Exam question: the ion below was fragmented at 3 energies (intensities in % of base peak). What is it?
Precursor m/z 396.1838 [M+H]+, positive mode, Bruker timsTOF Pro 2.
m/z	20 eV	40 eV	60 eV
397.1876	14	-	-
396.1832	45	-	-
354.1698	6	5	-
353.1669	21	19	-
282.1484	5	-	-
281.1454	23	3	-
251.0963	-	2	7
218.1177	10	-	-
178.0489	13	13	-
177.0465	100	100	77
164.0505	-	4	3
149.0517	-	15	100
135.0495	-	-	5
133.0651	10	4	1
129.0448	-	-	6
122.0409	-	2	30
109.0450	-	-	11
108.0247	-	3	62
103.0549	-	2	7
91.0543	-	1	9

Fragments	133.0651 C9H9O+, 122.0409 C7H5FN+, 109.0450 C7H6F+, 108.0247 C6H3FN+
Formula	C21H22FN5O2
Smiles	O1CCN(C(=O)c2ccc(-n3nnnc3C)cc2F)CC1c1ccc(CC)cc1
Name	2-(4-ethylphenyl)-4-[2-fluoro-4-(5-methyl-1H-1,2,3,4-tetrazol-1-yl)benzoyl]morpholine
